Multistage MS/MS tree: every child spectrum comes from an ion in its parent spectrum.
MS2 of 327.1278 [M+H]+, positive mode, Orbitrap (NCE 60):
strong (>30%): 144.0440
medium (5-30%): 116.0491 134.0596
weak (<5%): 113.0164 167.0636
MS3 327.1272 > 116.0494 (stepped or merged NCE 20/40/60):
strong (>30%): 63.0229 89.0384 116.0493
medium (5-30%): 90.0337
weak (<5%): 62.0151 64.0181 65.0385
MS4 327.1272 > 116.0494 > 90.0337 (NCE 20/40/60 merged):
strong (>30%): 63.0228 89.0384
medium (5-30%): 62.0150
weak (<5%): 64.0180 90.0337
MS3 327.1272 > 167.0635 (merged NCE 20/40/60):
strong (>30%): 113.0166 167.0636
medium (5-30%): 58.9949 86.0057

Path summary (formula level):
C17H19N4OS+ -(C9H13N3OS)-> C8H6N+ -(C2H2)-> C6H4N+
C17H19N4OS+ -(C9H8N2O)-> C8H11N2S+
{"formula": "C17H18N4OS", "smiles": "O=C(NC1CCN(c2nccs2)CC1)c1ccc2cc[nH]c2c1"}
